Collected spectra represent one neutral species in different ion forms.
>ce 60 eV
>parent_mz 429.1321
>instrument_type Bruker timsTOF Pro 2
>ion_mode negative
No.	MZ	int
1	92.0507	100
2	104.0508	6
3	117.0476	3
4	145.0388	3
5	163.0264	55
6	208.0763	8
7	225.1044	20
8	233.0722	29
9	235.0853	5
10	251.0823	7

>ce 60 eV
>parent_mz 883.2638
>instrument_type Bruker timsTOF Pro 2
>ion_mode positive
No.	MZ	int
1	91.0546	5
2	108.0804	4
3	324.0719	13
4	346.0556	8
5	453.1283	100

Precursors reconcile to 430.1394 from 429.1321 as [M-H]-; 430.1373 from 883.2638 as [2M+Na]+.
formula	C22H18N6O4
fragments	from the [2M+Na]+ precursor, 453.1283 C22H18N6NaO4+, 108.0804 C7H10N+, 91.0546 C7H7+
smiles	c1cccc(CNC(=O)c2ccccc2NC(=O)Cn2c(-c3ncccn3)noc2=O)c1
